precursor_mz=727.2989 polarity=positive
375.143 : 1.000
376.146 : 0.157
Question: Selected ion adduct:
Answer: [2M+Na]+
Question: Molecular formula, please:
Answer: C19H20N4O3
Question: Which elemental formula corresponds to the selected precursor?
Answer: C38H40N8NaO6+
Question: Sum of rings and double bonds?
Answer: 12
Question: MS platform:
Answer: Bruker timsTOF Pro 2
Question: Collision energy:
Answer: 20 eV
Question: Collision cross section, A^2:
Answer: 253.3
